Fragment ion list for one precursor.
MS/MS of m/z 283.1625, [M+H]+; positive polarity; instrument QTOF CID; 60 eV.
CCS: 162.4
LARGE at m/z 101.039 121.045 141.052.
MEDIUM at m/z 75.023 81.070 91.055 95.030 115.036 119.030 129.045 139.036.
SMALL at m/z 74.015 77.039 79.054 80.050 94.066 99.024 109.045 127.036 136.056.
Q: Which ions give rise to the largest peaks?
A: 141.052 C8H7F2+; 121.045 C8H6F+; 115.036 C6H5F2+; 101.039 C8H5+; 91.055 C7H7+
Q: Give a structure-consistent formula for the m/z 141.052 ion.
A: C8H7F2+
Q: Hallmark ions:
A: 91.055 = benzyl/tropylium
Q: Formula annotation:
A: C15H20F2N2O
Q: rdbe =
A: 6
Q: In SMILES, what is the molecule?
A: Fc1ccc(CCNC2CCCCC2C(N)=O)cc1F
